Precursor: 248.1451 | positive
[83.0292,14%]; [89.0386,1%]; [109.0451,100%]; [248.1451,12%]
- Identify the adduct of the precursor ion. [M+H-NH3]+
- exact_mass_neutral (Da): 264.1638
- Candidate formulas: C17H25Cl (-0.4 ppm), C15H21FN2O (+2.2 ppm), C15H24N2S (-6.2 ppm); 9 CHNOPSFCl formulas within 10 ppm
- What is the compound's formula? C15H21FN2O
- Peak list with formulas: 109.0451 C7H6F+
- What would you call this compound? 2-(1-aminocyclobutyl)-N-ethyl-N-[(3-fluorophenyl)methyl]acetamide
- SMILES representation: C(=O)(CC1(N)CCC1)N(CC)Cc1cccc(F)c1
- Instrument: Bruker timsTOF Pro 2
- Collision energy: stepped 20/40/60 eV
- CCS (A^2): 155.1
